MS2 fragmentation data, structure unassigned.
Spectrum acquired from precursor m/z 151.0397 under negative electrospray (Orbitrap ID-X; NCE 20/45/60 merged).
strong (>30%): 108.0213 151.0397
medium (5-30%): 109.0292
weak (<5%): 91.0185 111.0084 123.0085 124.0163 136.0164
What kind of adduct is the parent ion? [M-H]-
Exact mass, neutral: 152.0473
Write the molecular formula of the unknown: C8H8O3
What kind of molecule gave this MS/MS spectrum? Organooxygen compounds / Carbonyl compounds
Which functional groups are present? ketone, phenol, benzene ring
SMILES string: C(C)(=O)c1ccc(O)c(O)c1
Proposed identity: 3',4'-Dihydroxyacetophenone
